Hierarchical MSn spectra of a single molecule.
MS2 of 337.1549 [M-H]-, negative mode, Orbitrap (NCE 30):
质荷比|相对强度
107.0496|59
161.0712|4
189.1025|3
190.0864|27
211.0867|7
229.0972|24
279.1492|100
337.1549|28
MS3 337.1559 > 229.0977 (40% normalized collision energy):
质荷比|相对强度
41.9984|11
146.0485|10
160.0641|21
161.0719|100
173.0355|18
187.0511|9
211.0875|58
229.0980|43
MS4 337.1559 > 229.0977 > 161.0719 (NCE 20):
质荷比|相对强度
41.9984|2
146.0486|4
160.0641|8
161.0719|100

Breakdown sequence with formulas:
C20H21N2O3- -(C7H8O)-> C13H13N2O2- -(C4H4O)-> C9H9N2O-
1. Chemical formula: C20H22N2O3
2. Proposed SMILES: Cc1ccc(NC(=O)COc2ccccc2C)cc1NC(=O)C1CC1
